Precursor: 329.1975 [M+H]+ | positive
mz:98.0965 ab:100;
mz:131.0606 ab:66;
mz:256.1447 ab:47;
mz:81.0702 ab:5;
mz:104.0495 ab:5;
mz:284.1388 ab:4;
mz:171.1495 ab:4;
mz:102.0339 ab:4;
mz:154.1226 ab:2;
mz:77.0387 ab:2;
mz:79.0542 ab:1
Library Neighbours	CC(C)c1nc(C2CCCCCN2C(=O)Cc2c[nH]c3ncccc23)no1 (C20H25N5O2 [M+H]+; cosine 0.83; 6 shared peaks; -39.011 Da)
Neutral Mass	328.1899
Candidate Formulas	C18H24N4O2 (+0.9 ppm), C11H24N10S (-1.2 ppm), C17H28O6 (+5.0 ppm), C12H26F2N4O4 (-6.1 ppm), C12H29ClN4O4 (+7.6 ppm); 30 CHNOPSFCl formulas within 10 ppm
Formula	C18H24N4O2
Fragments	256.1447 C15H18N3O+; 131.0606 C8H7N2+; 98.0965 C6H12N+
Smiles	CCNC(=O)C1(NC(=O)CNc2ccc(C#N)cc2)CCCCC1
Instrument	Bruker timsTOF Pro 2
Collision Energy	stepped 20/40/60 eV
Ccs	183.5
